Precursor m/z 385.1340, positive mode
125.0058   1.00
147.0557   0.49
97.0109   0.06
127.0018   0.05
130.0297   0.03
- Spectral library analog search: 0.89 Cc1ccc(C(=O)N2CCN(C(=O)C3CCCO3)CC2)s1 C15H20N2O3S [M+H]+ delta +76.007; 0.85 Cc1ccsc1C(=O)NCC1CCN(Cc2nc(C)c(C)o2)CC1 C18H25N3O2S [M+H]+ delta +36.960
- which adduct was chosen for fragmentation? [M+H]+
- Possible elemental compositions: C13H25ClF4N2O2S (+1.5 ppm), C19H20N4O3S (+2.9 ppm), C13H23Cl2FN6O2 (+6.2 ppm); 133 CHNOPSFCl formulas within 10 ppm
- Formula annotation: C19H20N4O3S
- What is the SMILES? C(=O)(NCC(=O)N(CC)Cc1nc2ccccc2c(=O)[nH]1)c1ccc(C)s1
- Instrument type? Bruker timsTOF Pro 2
- Which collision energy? 60 eV
- CCS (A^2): 187.7
